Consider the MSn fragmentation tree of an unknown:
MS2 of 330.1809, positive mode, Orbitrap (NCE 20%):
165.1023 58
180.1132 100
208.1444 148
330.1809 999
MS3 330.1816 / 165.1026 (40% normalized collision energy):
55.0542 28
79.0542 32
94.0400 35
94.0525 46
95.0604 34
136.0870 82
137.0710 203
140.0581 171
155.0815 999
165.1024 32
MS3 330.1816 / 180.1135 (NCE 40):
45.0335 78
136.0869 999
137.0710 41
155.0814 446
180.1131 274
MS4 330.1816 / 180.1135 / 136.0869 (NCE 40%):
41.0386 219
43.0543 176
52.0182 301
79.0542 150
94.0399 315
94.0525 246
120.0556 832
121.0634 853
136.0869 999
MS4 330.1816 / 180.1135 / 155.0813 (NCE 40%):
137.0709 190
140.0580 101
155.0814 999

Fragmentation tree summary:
C18H24N3O3+, minus C9H11NO2 gives C9H13N2O+
C18H24N3O3+, minus C9H10O2 gives C9H14N3O+, minus C2H4O gives C7H10N3+
adduct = [M+H]+
formula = C18H23N3O3
smiles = CCn1nc(C(C)C)cc1C(=O)N1CCOc2cc(O)ccc2C1
